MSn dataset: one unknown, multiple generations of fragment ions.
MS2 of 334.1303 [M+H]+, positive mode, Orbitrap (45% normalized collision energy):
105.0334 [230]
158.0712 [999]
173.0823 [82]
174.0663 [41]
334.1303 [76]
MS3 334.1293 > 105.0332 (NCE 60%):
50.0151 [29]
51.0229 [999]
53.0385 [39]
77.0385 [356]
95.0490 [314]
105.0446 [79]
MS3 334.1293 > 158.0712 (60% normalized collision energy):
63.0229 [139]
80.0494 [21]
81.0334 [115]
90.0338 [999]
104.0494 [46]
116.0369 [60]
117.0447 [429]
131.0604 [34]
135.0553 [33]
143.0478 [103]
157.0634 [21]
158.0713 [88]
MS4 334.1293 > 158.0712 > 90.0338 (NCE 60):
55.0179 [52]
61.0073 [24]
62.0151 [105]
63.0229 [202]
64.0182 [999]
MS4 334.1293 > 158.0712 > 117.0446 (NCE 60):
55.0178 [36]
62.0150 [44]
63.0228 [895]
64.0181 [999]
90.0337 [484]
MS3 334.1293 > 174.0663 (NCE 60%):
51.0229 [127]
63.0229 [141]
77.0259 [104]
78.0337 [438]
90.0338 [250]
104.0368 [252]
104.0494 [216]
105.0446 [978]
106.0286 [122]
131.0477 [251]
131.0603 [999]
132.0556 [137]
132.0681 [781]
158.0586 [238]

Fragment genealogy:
C18H16N5O2+ -(C11H11N5O)-> C7H5O+
C18H16N5O2+ -(C9H8N2O2)-> C9H8N3+ -(C3H4N2)-> C6H4N+
C18H16N5O2+ -(C9H8N2O2)-> C9H8N3+ -(C2H3N)-> C7H5N2+
C18H16N5O2+ -(C9H8N2O)-> C9H8N3O+
{"formula": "C18H15N5O2", "name": "N-{[3-(1-METHYL-1H-1,3-BENZODIAZOL-5-YL)-1,2,4-OXADIAZOL-5-YL]METHYL}BENZAMIDE", "smiles": "Cn1cnc2cc(-c3noc(CNC(=O)c4ccccc4)n3)ccc21"}
